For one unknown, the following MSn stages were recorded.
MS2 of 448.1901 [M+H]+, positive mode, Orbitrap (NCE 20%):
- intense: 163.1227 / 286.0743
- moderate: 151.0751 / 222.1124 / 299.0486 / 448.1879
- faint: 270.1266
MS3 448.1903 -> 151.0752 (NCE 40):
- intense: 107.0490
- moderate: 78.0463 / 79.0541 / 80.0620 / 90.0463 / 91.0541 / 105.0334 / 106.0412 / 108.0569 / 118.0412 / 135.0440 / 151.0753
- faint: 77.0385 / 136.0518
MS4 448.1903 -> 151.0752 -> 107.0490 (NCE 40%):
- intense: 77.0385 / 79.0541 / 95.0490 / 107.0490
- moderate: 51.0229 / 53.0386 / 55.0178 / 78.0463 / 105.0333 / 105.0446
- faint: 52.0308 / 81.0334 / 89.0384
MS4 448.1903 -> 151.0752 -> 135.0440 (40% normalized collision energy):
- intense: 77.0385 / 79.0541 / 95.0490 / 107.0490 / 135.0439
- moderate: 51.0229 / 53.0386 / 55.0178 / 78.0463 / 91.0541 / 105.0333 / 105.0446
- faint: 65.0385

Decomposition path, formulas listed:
C22H30N3O5S+ -(C13H19N3O3S)-> C9H11O2+ -(C2H4O)-> C7H7O+
C22H30N3O5S+ -(C13H19N3O3S)-> C9H11O2+ -(CH4)-> C8H7O2+
formula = C22H29N3O5S
smiles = COc1ccc(CC(=O)NCCS(=O)(=O)N2CCN(c3ccccc3)CC2)cc1OC
